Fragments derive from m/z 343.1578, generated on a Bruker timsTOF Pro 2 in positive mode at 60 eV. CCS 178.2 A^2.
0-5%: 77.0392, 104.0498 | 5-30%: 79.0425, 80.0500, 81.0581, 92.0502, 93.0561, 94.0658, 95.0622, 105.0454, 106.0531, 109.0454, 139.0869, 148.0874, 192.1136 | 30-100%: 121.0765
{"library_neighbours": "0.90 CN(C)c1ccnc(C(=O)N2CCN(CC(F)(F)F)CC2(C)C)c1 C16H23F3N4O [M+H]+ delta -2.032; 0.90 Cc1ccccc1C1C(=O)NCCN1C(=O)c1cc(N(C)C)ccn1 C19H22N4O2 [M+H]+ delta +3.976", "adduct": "[M+H]+", "formula": "C18H19FN4O2", "precursor_ion": "C18H20FN4O2+", "fragments": "192.1136 C10H14N3O+, 148.0874 C8H10N3+, 121.0765 C7H9N2+, 109.0454 C7H6F+, 80.0500 C5H6N+", "diagnostic_ions": "109.0454 = fluorobenzyl", "rdbe": "11", "smiles": "CN(C)c1ccnc(C(=O)N2CCNC(=O)C2c2ccccc2F)c1", "name": "4-[4-(dimethylamino)pyridine-2-carbonyl]-3-(2-fluorophenyl)piperazin-2-one"}
